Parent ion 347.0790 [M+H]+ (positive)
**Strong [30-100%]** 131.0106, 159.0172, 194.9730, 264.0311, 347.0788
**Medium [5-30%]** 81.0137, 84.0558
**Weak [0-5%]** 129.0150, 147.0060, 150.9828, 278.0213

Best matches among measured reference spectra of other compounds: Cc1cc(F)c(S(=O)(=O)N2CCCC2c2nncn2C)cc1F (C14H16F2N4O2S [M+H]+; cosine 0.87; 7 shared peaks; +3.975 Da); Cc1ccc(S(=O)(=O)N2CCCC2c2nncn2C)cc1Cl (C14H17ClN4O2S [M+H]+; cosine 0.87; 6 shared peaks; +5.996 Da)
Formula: C13H13F3N4O2S
Peak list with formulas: 264.0311 C10H9F3NO2S+; 194.9730 C6H2F3O2S+; 150.9828 C5H2F3S+; 131.0106 C6H2F3+; 84.0558 C3H6N3+
Single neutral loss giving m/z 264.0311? C3H5N3
Unsaturation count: 8
SMILES: Cn1cnnc1C1CCCN1S(=O)(=O)c1cc(F)c(F)c(F)c1
MS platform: Bruker timsTOF Pro 2
CE: stepped 20/40/60 eV
Collision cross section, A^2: 172.4
